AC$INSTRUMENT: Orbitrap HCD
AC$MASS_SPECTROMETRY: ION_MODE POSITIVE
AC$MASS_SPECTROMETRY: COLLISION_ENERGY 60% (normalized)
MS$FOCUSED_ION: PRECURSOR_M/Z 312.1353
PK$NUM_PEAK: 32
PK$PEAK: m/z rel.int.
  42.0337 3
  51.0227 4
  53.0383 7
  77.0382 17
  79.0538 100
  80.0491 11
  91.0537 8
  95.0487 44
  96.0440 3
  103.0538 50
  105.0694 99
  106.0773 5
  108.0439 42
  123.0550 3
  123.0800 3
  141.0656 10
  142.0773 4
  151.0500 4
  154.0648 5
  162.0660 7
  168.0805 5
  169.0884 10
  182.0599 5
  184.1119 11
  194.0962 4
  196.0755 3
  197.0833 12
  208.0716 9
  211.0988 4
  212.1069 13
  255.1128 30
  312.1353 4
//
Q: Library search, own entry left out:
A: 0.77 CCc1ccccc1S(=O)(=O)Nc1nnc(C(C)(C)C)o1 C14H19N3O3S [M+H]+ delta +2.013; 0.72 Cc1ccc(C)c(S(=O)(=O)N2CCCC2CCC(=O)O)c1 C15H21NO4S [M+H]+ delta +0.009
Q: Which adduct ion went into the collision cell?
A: [M+H]+
Q: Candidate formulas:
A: C10H17N9OS (+1.1 ppm), C15H22NO4P (-2.0 ppm), C17H17N3O3 (+3.3 ppm); 17 CHNOPSFCl formulas within 5 ppm
Q: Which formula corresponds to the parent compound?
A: C17H17N3O3
Q: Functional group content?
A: imide; urea; benzene ring; pyridine
Q: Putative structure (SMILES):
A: Cc1ccc(C)c(Oc2ccc(CN3C(=O)CNC3=O)cn2)c1
